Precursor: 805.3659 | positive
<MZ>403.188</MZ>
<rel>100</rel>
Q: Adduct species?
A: [2M+H]+
Q: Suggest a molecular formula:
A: C21H26N2O6
Q: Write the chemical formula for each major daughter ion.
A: 403.188 C21H27N2O6+
Q: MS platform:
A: Bruker timsTOF Pro 2
Q: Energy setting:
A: 20 eV
Q: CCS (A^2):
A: 281.2
